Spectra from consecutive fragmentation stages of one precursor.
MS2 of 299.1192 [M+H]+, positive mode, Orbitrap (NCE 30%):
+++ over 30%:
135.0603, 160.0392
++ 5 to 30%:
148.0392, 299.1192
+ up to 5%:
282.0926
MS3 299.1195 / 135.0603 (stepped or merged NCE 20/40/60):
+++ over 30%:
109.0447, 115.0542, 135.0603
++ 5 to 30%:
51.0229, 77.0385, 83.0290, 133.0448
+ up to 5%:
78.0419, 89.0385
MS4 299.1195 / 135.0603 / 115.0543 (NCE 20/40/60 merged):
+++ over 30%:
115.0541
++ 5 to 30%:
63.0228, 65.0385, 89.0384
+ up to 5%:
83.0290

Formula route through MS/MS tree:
C17H16FN2O2+, minus C8H8N2O2 gives C9H8F+, minus FH gives C9H7+
{"formula": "C17H15FN2O2", "smiles": "NC(Cc1cccc(F)c1)CN1C(=O)c2ccccc2C1=O"}
